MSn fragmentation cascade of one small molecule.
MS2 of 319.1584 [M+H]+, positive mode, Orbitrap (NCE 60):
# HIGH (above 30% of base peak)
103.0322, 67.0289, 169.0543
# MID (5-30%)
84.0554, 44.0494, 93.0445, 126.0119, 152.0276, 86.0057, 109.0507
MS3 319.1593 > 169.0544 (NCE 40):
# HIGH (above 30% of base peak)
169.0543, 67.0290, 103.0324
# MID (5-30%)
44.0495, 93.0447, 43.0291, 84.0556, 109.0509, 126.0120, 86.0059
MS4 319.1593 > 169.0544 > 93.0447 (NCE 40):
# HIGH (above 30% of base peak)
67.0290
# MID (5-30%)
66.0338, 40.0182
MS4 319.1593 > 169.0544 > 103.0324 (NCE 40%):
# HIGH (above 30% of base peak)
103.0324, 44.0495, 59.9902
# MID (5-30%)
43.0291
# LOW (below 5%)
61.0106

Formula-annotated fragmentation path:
C16H23N4OS+ -(C10H14O)-> C6H9N4S+
Q: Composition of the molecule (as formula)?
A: C16H22N4OS
Q: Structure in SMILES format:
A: Cc1ccc(C(C)C)c(OCCSc2nc(N)cc(N)n2)c1
Q: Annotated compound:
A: 6-amino-2-{[2-(2-isopropyl-5-methylphenoxy)ethyl]sulfanyl}-4-pyrimidinylamine
